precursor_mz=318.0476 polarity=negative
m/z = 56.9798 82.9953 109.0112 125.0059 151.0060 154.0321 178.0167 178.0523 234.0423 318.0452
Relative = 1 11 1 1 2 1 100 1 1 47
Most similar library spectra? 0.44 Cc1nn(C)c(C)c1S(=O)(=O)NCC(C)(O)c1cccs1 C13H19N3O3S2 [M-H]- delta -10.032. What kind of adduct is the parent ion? [M-H]-. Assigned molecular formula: C15H14ClN3OS. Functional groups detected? alcohol, benzene ring, thiophene, pyrimidine, aryl chloride. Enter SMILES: OC(CCNc1ncnc2ccc(Cl)cc12)c1ccsc1. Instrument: Orbitrap ID-X, MSn scans merged into one pseudo-MS2. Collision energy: NCE 20/30/40/60 merged.
